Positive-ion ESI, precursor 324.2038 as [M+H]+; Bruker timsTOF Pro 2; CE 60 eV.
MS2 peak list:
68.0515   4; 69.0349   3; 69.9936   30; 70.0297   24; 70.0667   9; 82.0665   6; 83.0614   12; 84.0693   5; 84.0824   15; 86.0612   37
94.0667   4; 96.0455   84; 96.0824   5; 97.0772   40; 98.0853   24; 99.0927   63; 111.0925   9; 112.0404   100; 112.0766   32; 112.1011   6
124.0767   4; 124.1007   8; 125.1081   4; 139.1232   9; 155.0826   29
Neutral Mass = 323.1957
Precursor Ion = C15H26N5O3+
Fragments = 112.0404 C5H6NO2+, 99.0927 C5H11N2+, 97.0772 C5H9N2+, 96.0455 C5H6NO+, 86.0612 C4H8NO+
Formula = C15H25N5O3
Rdbe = 6
Groups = amide; tertiary amine; urea; piperazine
Smiles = CNC(=O)NC(=O)CCCN1CCN(Cc2cc(C)no2)CC1
Name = 3-methyl-1-(4-{4-[(3-methyl-1,2-oxazol-5-yl)methyl]piperazin-1-yl}butanoyl)urea
